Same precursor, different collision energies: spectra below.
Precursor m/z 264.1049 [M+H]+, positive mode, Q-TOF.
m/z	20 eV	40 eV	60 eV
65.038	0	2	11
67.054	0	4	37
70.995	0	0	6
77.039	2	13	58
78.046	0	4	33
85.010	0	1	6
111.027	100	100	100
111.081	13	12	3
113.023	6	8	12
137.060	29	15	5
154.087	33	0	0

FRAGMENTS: 154.087 C8H12NO2+, 137.060 C8H9O2+, 111.081 C7H11O+, 111.027 C6H7S+, 78.046 C6H6+, 77.039 C6H5+, 67.054 C5H7+, 65.038 C5H5+
FORMULA: C14H17NO2S
SMILES: C(C)(NC(=O)c1c(C)oc(C)c1C)c1cccs1
